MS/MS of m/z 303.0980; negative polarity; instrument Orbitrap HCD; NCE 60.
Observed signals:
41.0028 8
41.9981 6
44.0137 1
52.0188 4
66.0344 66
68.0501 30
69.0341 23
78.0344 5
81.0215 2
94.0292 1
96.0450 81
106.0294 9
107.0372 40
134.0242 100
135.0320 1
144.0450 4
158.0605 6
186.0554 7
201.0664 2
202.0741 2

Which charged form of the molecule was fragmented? [M-H]-. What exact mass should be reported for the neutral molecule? 304.1059. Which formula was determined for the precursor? C15H15N2O5-. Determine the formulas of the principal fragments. 158.0605 C10H8NO-; 134.0242 C7H4NO2-; 107.0372 C6H5NO-; 106.0294 C6H4NO-; 96.0450 C5H6NO-; 68.0501 C4H6N-; 66.0344 C4H4N-; 41.0028 C2HO-. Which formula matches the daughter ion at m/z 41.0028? C2HO-. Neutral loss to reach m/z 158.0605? C5H7NO4. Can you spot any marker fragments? 41.9981 = cyanate. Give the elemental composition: C15H16N2O5. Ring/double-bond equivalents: 9. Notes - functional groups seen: carboxylic acid; amide; benzene ring. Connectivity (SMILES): CCOc1ccc(NC(=O)CCc2ocnc2C(=O)O)cc1.
